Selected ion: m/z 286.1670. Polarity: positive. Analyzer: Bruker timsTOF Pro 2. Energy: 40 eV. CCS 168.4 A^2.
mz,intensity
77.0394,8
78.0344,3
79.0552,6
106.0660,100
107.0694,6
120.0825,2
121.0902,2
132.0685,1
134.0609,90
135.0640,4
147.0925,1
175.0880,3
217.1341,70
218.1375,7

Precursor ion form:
[M+H]+
State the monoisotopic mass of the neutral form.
285.1590
Precursor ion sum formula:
C15H20N5O+
Base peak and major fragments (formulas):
134.0609 C8H8NO+, 106.0660 C7H8N+, 77.0394 C6H5+
Q: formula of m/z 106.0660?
C7H8N+
From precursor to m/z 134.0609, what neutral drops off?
C7H12N4
Which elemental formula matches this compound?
C15H19N5O
Compute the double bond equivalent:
9
Groups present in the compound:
amide, pyridine, pyrrolidine
Predicted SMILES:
CCc1cncc(C(=O)N2CCCC2Cn2ccnn2)c1
